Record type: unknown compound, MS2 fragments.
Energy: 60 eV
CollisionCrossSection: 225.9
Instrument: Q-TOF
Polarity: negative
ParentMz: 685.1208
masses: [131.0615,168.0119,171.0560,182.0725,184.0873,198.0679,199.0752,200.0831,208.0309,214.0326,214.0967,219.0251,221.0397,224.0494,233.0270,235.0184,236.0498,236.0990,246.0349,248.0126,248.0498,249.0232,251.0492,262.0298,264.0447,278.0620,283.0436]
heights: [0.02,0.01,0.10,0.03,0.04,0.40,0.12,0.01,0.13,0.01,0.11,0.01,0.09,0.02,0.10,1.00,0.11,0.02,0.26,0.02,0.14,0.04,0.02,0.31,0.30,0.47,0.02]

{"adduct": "[2M-H]-", "formula": "C13H14FN3O5S", "groups": "carboxylic acid; methoxy; sulfonamide; benzene ring; pyrazole; aryl fluoride", "smiles": "COc1cc(NS(=O)(=O)c2cc(C)cc(C(=O)O)c2F)nn1C"}
